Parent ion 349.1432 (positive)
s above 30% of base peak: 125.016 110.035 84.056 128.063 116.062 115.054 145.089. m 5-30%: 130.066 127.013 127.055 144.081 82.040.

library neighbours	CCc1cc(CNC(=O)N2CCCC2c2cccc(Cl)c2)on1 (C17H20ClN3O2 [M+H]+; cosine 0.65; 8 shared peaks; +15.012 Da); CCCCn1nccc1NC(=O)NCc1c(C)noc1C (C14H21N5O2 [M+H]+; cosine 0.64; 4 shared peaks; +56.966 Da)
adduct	[M+H]+
candidate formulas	C9H23Cl2FN8O (+1.0 ppm), C17H21ClN4O2 (+1.8 ppm), C15H20N6O2S (-2.6 ppm), C14H24F4O3S (-6.6 ppm), C20H17FN4O (-7.8 ppm); 83 CHNOPSFCl formulas within 10 ppm
formula	C17H21ClN4O2
smiles	CC(C)n1nccc1NC(=O)NC1CCOC1c1ccc(Cl)cc1
instrument	Bruker timsTOF Pro 2
collision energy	60 eV
ccs	178.0
